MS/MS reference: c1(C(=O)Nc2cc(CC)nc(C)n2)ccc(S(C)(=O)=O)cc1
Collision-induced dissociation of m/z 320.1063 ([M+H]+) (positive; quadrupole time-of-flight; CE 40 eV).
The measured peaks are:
92.0264 2
93.0339 11
98.0605 69
104.0261 3
120.0206 4
121.0287 100
138.1030 4 C7H12N3+
139.0869 96
155.0161 2 C7H7O2S+
183.0114 75 C8H7O3S+
213.1267 4
241.1215 6 C14H15N3O+
CCS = 184.9
